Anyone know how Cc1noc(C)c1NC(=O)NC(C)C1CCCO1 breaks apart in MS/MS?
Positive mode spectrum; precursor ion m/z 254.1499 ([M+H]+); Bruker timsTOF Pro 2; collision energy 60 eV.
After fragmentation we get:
# Major
70.0649 [C4H8N+],77.0385,79.0543 [C6H7+],81.0693 [C6H9+]
# Moderate
65.0382 [C5H5+],72.0455 [C3H6NO+],82.0648 [C5H8N+],99.0821 [C6H11O+]
Collision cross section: 155.0
